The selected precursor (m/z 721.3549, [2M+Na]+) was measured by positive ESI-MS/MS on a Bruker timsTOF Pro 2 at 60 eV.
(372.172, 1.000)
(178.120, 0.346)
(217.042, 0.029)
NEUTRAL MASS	349.1824
FORMULA	C18H27N3O2S
NAME	N-{4,4-dimethyl-4H,5H,6H-cyclopenta[d][1,3]thiazol-2-yl}-3,3-dimethyl-2-(oxolan-2-yl)azetidine-1-carboxamide
SMILES	CC1(C)CCc2sc(NC(=O)N3CC(C)(C)C3C3CCCO3)nc21
